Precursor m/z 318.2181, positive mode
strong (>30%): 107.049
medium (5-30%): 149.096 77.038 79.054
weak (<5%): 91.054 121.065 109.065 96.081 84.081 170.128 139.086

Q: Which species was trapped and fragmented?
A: [M+H]+
Q: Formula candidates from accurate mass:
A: C18H27N3O2 (+1.6 ppm), C15H28FN3O3 (-2.0 ppm), C17H32ClNO2 (-4.2 ppm), C13H25F2N7 (-9.9 ppm); 12 CHNOPSFCl formulas within 10 ppm
Q: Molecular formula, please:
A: C18H27N3O2
Q: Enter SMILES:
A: O=C1NCCN1C1CCCN(Cc2ccccc2OC(C)C)C1
Q: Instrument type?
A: Bruker timsTOF Pro 2
Q: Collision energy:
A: 40 eV
Q: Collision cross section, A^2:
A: 174.9
